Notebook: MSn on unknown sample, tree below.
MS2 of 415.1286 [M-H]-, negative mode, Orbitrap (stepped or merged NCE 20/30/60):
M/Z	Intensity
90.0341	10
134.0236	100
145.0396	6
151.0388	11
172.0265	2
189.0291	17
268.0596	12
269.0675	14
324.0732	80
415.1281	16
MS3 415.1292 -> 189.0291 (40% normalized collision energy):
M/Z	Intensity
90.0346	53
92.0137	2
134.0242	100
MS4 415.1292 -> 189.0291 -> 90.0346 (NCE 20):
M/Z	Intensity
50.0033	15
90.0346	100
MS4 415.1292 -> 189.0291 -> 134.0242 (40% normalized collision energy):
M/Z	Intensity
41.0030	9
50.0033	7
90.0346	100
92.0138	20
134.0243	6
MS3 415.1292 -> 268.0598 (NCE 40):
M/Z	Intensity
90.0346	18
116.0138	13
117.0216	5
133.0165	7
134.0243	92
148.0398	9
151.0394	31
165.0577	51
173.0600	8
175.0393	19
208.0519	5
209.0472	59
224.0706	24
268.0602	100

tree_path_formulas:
C24H19N2O5- -(C15H14O2)-> C9H5N2O3- -(C2HNO)-> C7H4NO2-
Candidate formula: C24H20N2O5
What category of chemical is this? Pyrazoles
Any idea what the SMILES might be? COC(=O)c1ccc(Oc2cn[nH]c2-c2ccc(OCc3ccccc3)cc2O)cc1
